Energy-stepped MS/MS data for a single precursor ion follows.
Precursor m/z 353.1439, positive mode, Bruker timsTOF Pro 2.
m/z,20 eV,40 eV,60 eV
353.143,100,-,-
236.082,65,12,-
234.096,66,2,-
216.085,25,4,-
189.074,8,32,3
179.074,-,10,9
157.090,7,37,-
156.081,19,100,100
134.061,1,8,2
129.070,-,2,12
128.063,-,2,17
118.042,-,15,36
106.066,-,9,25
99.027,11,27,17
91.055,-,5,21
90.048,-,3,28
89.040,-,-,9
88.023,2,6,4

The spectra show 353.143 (C19H21N4OS+) as the strongest signal at low energy, with 156.081 (C11H10N+) taking its place at high energy.
Adduct	[M+H]+
Fragments	236.082 C14H10N3O+, 234.096 C13H16NOS+, 216.085 C13H14NS+, 157.090 C11H11N+, 156.081 C11H10N+, 106.066 C7H8N+, 99.027 C5H7S+, 91.055 C7H7+
Formula	C19H20N4OS
Smiles	O=C(NC1CCSCC1)c1ccc(Cn2nnc3ccccc32)cc1
